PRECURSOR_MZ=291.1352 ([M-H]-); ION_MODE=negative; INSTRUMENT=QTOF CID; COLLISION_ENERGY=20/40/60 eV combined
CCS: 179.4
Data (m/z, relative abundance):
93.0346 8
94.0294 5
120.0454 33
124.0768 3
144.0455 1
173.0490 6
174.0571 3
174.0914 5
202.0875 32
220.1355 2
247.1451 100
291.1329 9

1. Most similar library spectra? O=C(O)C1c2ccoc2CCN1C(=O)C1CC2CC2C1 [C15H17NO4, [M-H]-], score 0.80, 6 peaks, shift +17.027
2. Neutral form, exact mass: 292.1423
3. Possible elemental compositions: C15H20N2O4 (+0.6 ppm), C15H26ClFS (-1.0 ppm), C13H25FN2S2 (-6.3 ppm); 23 CHNOPSFCl formulas within 10 ppm
4. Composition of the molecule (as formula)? C15H20N2O4
5. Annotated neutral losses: CO2 (carbon dioxide) to 247.1451
6. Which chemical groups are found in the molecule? carboxylic acid; amide; tertiary amine; furan
7. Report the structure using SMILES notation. CN(C)CC1(C(=O)N2CCc3occc3C2C(=O)O)CC1
